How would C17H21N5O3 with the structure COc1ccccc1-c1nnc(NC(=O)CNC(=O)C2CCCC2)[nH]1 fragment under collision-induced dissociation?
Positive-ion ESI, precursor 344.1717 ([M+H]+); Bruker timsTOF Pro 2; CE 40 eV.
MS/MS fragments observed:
m/e | height (%)
191.0933 | 100
176.0697 | 24
69.0698 | 15
97.0650 | 10
98.0966 | 4
203.0925 | 4
231.0882 | 2
Ion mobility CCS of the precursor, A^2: 187.8
